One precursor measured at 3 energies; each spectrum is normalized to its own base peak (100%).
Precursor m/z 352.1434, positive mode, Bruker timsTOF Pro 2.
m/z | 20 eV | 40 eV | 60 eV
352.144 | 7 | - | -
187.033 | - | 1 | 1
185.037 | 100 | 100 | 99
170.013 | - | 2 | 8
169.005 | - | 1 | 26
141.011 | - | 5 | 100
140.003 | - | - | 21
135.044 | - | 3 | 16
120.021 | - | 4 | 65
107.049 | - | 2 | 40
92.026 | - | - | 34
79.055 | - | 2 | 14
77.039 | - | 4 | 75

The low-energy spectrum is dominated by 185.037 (C9H10ClO2+), the high-energy spectrum by 141.011 (C7H6ClO+).
ADDUCT: [M+H]+
FRAGMENTS: 185.037 C9H10ClO2+; 169.005 C8H6ClO2+; 141.011 C7H6ClO+; 135.044 C8H7O2+; 107.049 C7H7O+; 77.039 C6H5+
FORMULA: C17H22ClN3O3
SMILES: COc1cc(CNc2nnc(CC3CCCC3)o2)cc(Cl)c1OC
